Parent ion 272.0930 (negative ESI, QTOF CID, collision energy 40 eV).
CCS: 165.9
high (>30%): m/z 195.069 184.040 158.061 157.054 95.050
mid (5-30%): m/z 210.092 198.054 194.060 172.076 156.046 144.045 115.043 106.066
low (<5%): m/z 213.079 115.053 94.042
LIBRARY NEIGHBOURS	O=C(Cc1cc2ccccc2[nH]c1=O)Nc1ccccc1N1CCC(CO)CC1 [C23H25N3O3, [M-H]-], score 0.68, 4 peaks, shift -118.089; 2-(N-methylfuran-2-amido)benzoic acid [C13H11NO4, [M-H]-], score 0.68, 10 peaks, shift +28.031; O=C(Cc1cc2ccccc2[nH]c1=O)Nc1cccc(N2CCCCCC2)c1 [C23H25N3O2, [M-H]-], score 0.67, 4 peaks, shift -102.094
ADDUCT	[M-H]-
CANDIDATE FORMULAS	C15H15NO4 (+0.6 ppm), C10H16ClN5O2 (+3.7 ppm), C9H16N5O3P (+4.4 ppm); 25 CHNOPSFCl formulas within 10 ppm
FORMULA	C15H15NO4
SMILES	c1cc(CC)oc1C(=O)N(C)c1ccccc1C(=O)O
